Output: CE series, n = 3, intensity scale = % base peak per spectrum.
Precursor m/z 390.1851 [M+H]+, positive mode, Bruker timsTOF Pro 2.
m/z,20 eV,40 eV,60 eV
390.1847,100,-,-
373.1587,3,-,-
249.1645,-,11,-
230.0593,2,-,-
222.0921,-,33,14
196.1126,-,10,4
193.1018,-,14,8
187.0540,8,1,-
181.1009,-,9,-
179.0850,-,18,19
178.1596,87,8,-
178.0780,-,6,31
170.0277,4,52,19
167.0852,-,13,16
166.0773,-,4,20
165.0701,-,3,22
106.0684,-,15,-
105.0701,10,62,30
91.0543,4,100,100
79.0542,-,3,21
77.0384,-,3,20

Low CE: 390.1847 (C20H28N3O3S+) most intense. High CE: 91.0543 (C7H7+) most intense.
FORMULA: C20H27N3O3S
SMILES: CC(C)C(CNC(=O)NCc1cccc(S(N)(=O)=O)c1)Cc1ccccc1
